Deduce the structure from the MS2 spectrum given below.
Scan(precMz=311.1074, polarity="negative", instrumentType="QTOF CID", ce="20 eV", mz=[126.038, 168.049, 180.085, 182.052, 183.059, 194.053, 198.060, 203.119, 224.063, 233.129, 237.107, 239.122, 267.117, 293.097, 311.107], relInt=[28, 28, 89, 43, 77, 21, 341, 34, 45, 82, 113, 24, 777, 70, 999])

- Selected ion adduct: [M-H]-
- Losses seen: CO2 (carbon dioxide) to 267.117
- What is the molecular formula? C14H20N2O4S
- Annotated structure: CC(C)c1nc(C(=O)N(CC(=O)O)C2CCOCC2)cs1
